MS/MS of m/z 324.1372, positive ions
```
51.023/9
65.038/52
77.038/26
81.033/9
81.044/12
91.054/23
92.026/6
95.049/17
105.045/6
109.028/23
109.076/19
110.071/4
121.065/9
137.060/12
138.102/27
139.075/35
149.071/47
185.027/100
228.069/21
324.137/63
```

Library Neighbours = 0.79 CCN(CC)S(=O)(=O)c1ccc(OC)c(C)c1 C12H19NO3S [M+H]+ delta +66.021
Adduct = [M+H]+
Neutral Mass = 323.1304
Candidate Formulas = C14H23ClFNO4 (-0.1 ppm), C15H21N3O3S (-1.4 ppm), C16H14FN7 (+1.4 ppm), C12H19F2N3O5 (+2.0 ppm), C12H22FN3O4S (-4.9 ppm); 20 CHNOPSFCl formulas within 5 ppm
Formula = C15H21N3O3S
Fragments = 185.027 C8H9O3S+; 138.102 C7H12N3+; 91.054 C7H7+; 77.038 C6H5+; 65.038 C5H5+
Diagnostic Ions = 77.038 = phenyl
Name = 4-ethoxy-N-[(1-ethyl-1H-pyrazol-4-yl)methyl]-N-methylbenzenesulfonamide
Smiles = CCOc1ccc(S(=O)(=O)N(C)Cc2cnn(CC)c2)cc1
Instrument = Orbitrap ID-X, MSn scans merged into one pseudo-MS2
Collision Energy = stepped or merged NCE 20/30/40/60
